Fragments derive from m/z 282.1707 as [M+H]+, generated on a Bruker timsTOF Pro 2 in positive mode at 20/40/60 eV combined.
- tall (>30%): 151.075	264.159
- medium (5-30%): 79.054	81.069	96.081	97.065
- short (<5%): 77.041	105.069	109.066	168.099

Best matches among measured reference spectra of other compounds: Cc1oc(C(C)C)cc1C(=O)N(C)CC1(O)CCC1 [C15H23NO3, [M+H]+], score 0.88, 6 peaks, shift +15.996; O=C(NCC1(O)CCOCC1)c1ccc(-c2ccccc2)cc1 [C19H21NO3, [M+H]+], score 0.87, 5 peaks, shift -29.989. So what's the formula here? C15H23NO4. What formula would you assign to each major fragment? 264.159 C15H22NO3+, 151.075 C9H11O2+, 109.066 C7H9O+, 97.065 C6H9O+, 96.081 C6H10N+, 81.069 C6H9+, 79.054 C6H7+. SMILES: Cc1oc(C(C)C)cc1C(=O)NCC1(O)CCOCC1.
